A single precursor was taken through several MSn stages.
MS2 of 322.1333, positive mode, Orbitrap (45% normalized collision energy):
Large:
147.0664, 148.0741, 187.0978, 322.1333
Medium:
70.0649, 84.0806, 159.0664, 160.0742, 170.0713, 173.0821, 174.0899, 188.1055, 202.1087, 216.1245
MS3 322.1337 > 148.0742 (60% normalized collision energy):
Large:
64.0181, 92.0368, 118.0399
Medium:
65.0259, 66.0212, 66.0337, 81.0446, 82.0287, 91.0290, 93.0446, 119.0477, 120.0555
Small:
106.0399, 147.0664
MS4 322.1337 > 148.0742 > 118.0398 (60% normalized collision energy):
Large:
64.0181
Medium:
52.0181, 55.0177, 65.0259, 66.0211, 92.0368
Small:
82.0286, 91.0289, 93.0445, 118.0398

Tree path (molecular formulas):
C14H20N5O2S+ -(C7H12NO2S)-> C7H8N4+ -(CH4N)-> C6H4N3+
Which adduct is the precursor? [M+H]+
Neutral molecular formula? C14H19N5O2S
Canonical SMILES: c12ncnc(N3CCC(N(C)S(=O)(=O)C4CC4)C3)c1cc[nH]2
Q: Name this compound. N-methyl-N-(1-{7H-pyrrolo[2,3-d]pyrimidin-4-yl}pyrrolidin-3-yl)cyclopropanesulfonamide
